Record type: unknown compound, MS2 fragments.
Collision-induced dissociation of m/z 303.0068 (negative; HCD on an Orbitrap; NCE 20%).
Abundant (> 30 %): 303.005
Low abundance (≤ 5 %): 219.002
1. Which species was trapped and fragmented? [M-H]-
2. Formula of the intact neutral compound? C14H9FN2OS2
3. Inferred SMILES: O=C(Nc1nc(-c2ccc(F)cc2)cs1)c1cccs1
